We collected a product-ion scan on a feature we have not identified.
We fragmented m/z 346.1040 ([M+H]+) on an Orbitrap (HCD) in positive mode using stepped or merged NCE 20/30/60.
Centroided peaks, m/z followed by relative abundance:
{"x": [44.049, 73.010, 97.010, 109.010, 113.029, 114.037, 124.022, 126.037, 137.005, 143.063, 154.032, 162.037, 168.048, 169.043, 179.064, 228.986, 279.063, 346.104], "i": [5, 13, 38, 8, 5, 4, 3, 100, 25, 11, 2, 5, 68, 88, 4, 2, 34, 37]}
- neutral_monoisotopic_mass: 345.0970
- Major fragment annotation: 279.063 C13H15N2OS2+, 169.043 C7H9N2OS+, 168.048 C8H10NOS+, 126.037 C6H8NS+, 97.010 C5H5S+
- Elemental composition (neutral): C17H19N3OS2
- Index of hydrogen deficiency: 10
- Report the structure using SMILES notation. Cc1csc(CCNC(=O)CC(c2ccsc2)n2cccc2)n1
- Which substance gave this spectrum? EiM08-39271
